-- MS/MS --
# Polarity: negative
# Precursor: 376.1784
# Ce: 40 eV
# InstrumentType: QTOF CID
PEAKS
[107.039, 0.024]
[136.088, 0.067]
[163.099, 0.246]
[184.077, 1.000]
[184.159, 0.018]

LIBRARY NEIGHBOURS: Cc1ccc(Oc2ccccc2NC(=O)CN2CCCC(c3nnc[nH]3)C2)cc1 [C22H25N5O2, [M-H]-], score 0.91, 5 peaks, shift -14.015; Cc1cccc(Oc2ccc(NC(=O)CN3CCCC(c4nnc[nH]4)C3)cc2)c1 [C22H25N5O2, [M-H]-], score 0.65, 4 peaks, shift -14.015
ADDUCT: [M-H]-
NEUTRAL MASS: 377.1852
CANDIDATE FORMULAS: C16H26F3N5S (-1.1 ppm), C21H23N5O2 (+1.3 ppm), C10H26ClF2N9O2 (-2.5 ppm), C11H30ClFN7O2P (-3.8 ppm), C16H29FN3O4P (-6.1 ppm); 60 CHNOPSFCl formulas within 10 ppm
FORMULA: C21H23N5O2
FRAGMENTS: 184.077 C12H10NO-; 163.099 C8H11N4-; 136.088 C7H10N3-
SMILES: O=C(CN1CCCC(c2nnc[nH]2)C1)Nc1ccccc1Oc1ccccc1
